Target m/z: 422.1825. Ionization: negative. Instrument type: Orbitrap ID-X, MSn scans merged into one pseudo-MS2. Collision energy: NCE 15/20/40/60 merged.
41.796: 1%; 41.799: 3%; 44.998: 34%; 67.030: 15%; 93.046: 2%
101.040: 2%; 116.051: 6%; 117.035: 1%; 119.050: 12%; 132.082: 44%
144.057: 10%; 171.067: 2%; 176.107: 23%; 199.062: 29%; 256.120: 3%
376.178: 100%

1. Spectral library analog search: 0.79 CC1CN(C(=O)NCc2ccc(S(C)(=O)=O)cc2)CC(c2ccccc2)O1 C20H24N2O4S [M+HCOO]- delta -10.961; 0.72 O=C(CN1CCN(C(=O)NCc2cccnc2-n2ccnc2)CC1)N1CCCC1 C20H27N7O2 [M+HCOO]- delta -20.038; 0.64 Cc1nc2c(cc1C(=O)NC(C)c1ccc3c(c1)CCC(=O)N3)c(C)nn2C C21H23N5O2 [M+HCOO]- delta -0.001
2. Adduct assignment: [M+HCOO]-
3. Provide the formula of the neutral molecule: C21H23N5O2
4. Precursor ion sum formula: C22H24N5O4-
5. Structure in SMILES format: CC1CN(C(=O)NCc2ccc(-n3ccnc3)nc2)CC(c2ccccc2)O1
